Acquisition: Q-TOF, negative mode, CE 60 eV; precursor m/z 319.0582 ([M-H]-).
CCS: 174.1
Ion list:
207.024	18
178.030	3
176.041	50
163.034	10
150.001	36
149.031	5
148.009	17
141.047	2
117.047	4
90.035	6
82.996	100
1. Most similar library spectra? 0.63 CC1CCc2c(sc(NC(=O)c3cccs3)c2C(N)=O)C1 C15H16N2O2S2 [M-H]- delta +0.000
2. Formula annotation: C15H16N2O2S2
3. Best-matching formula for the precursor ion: C15H15N2O2S2-
4. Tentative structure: CNC(=O)c1c(NC(=O)c2cccs2)sc2c1CCCC2
